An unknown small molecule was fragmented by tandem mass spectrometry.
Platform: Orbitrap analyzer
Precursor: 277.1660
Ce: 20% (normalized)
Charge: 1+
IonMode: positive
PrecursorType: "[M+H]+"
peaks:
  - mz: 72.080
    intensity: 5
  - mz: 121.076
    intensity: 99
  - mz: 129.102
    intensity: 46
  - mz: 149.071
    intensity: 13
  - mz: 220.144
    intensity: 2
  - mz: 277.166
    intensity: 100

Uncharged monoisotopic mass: 276.1586
Loss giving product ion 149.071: C6H12N2O
State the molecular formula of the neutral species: C14H20N4O2
Structural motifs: amide, lactam, piperazine, pyrazole
SMILES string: CC1CN(C(=O)C2CCCc3[nH]ncc32)CC(=O)N1C
